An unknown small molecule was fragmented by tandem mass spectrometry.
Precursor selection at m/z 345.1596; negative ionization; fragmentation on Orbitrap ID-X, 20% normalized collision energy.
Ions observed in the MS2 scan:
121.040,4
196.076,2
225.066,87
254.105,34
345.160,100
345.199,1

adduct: [M-H]-
formula: C22H22N2O2
smiles: CCOc1ccc(C(Cc2ccccc2)NC(=O)c2ccncc2)cc1
